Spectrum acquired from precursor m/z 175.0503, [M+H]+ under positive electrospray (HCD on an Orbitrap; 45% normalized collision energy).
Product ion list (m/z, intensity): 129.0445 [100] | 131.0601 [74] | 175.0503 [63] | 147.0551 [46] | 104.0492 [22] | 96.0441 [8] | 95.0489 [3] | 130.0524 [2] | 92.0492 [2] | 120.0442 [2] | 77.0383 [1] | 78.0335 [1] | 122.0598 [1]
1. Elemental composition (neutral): C9H6N2O2
2. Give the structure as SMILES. c12cc(C(=O)O)cnc1cccn2
